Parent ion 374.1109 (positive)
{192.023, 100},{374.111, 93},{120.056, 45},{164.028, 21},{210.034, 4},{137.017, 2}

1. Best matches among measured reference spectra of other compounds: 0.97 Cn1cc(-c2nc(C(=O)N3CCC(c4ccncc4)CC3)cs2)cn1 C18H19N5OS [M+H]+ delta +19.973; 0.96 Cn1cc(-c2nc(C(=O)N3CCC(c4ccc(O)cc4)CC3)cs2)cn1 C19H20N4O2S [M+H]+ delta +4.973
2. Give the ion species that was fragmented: [M+H]+
3. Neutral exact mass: 373.1031
4. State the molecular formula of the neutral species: C17H19N5OS2
5. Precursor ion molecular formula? C17H20N5OS2+
6. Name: 4-(5-methyl-1,3-thiazol-2-yl)-1-[2-(1-methyl-1H-pyrazol-4-yl)-1,3-thiazole-4-carbonyl]piperidine
7. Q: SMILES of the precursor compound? Cc1cnc(C2CCN(C(=O)c3csc(-c4cnn(C)c4)n3)CC2)s1
8. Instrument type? Bruker timsTOF Pro 2
9. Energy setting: stepped 20/40/60 eV
10. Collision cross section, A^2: 184.6
